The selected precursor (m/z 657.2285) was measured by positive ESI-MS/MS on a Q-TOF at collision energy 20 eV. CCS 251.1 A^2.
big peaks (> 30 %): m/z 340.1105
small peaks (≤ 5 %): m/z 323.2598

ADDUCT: [2M+Na]+
FORMULA: C16H19N3O2S
